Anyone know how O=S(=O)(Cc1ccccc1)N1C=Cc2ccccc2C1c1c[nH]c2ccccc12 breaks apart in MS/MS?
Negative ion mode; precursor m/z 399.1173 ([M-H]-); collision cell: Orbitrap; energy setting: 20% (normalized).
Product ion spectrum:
63.962 = 8 [O2S-]; 116.051 = 100 [C8H6N-]; 153.001 = 5 [C7H5O2S-]; 155.017 = 6 [C7H7O2S-]; 206.097 = 25 [C15H12N-]; 244.100 = 7 [C17H12N2-];
270.059 = 3 [C15H12NO2S-]; 399.116 = 14 [C24H19N2O2S-]
